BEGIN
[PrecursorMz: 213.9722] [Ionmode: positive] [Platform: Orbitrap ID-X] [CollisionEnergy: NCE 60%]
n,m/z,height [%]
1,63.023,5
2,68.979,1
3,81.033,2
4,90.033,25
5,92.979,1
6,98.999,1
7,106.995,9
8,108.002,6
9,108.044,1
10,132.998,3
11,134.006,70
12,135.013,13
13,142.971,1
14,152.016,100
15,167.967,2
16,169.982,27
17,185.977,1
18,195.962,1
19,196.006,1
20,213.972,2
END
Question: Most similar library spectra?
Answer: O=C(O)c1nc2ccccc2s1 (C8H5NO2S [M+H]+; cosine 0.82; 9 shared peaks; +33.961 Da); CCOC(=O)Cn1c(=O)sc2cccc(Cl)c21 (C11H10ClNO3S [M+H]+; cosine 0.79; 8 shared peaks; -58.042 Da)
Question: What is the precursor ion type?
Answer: [M+H]+
Question: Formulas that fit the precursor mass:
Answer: C7H4NO3PS (-0.1 ppm), C8H4ClNO2S (-1.0 ppm), C4H2F3N3S2 (+3.3 ppm), C5H2ClF2NO4 (+4.1 ppm)
Question: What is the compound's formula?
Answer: C8H4ClNO2S
Question: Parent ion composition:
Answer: C8H5ClNO2S+
Question: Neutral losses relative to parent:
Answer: CO2 (carbon dioxide) to 169.982
Question: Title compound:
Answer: 4-chlorothieno[2,3-c]pyridine-2-carboxylic acid
Question: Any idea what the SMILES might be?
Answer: O=C(O)c1cc2c(Cl)cncc2s1
